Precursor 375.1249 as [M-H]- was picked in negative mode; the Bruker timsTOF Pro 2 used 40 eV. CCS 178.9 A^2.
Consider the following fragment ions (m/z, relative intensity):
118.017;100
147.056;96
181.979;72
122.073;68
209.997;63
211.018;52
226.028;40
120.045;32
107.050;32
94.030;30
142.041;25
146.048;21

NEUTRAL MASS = 376.1318
FORMULA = C16H20N6O3S
NAME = 4-({3-ethyl-[1,2]oxazolo[5,4-b]pyridin-5-yl}sulfonyl)-2-(1H-imidazol-2-yl)-1-methylpiperazine
SMILES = CCc1noc2ncc(S(=O)(=O)N3CCN(C)C(c4ncc[nH]4)C3)cc12
